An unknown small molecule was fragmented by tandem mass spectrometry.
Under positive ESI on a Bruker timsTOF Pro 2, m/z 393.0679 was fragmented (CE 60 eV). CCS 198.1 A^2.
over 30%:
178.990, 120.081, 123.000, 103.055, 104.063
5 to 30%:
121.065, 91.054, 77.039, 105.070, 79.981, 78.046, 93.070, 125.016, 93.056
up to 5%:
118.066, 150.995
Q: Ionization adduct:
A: [M+H]+
Q: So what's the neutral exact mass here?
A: 392.0598
Q: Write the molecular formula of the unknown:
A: C18H17ClN2O4S
Q: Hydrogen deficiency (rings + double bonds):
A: 11
Q: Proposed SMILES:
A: CC(c1ccc(S(N)(=O)=O)cc1)N(C)C(=O)c1cc2cc(Cl)ccc2o1
